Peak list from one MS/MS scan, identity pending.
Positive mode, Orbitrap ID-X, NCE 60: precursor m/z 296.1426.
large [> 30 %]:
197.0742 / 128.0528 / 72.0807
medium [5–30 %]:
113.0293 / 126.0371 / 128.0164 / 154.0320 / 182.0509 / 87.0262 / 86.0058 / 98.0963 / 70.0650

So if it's [M+H]+, the molecule itself is 296.1426 - 1.0073 = 295.1353 Da.
5 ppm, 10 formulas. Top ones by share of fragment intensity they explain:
C14H21N3O2S -0.4 ppm, 100%
C13H23ClFNO3 +0.9 ppm, 45%
C9H22ClN7S +2.5 ppm, 88%
C11H22FN3O3S -4.3 ppm, 57%
Formula C14H21N3O2S matches the most product ion signal (-0.4 ppm, 6 rings plus double bonds).
Explained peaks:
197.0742 C9H13N2OS+, loss of C5H9NO
182.0509 C8H10N2OS+, loss of C6H12NO
154.0320 C7H8NOS+, loss of C7H14N2O
128.0528 C6H10NS+, loss of C8H12N2O2
126.0371 C6H8NS+, loss of C8H14N2O2
113.0293 C5H7NS+, loss of C9H15N2O2
98.0963 C6H12N+, loss of C8H10N2O2S
86.0058 C3H4NS+, loss of C11H18N2O2
72.0807 C4H10N+, loss of C10H12N2O2S
Fragment-to-structure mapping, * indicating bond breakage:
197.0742 *C(C)NC(=O)c1cnc(C(C)C)s1
154.0320 *C(=O)c1cnc(C(C)C)s1
128.0528 *c1cnc(C(C)C)s1
126.0371 *c1cnc(C(C)C)s1
Conclusion: N-[(2S)-1-oxo-1-(pyrrolidin-1-yl)propan-2-yl]-2-(propan-2-yl)-1,3-thiazole-5-carboxamide, C14H21N3O2S, CC(NC(=O)c1cnc(C(C)C)s1)C(=O)N1CCCC1.
Remember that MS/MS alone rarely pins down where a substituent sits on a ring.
